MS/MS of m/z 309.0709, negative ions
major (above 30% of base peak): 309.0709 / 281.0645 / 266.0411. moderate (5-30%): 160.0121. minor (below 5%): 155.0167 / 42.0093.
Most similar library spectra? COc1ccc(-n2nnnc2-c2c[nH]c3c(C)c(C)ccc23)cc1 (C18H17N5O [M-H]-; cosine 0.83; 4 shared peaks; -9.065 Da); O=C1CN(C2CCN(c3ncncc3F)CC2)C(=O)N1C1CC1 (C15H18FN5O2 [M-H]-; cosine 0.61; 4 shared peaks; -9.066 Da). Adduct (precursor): [M-H]-. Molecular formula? C12H9F3N6O. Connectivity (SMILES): COc1ccc(-n2nnnc2-c2cn[nH]c2C(F)(F)F)cc1. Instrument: Orbitrap ID-X. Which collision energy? NCE 20%.
